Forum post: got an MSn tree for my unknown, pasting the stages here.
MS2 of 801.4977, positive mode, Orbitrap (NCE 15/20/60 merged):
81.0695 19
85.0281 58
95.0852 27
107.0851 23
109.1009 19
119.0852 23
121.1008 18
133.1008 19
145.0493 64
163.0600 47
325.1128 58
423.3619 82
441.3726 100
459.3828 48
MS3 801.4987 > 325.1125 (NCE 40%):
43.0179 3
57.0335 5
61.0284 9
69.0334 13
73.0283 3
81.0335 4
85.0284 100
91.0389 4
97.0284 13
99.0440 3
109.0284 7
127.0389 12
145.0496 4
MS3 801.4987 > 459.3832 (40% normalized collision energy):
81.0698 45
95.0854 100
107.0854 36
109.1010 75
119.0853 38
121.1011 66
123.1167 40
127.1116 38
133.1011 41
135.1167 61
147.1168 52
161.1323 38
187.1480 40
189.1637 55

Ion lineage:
C42H73O14+ -(C30H52O4)-> C12H21O10+
C42H73O14+ -(C12H22O11)-> C30H51O3+
Q: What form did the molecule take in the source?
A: [M+H]+
Q: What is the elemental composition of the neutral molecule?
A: C42H72O14
Q: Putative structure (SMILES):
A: C(CC(C)C1CCC2(C)C3CC=C4C(CCC(O)C4(C)C)C3(C)C(O)CC12C)C(OC1OC(CO)C(O)C(O)C1OC1OC(CO)C(O)C(O)C1O)C(C)(C)O
Q: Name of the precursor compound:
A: Mogroside II-A
